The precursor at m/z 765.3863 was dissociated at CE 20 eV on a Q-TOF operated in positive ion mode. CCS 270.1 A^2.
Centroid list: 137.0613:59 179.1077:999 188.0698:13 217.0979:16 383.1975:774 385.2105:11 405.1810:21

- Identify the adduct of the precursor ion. [2M+H]+
- Formula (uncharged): C22H26N2O4
- Assigned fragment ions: 383.1975 C22H27N2O4+, 179.1077 C11H15O2+, 137.0613 C8H9O2+
- What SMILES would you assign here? COc1cc(CNC(=O)C2Cc3ccccc3N2C(C)=O)ccc1OC(C)C
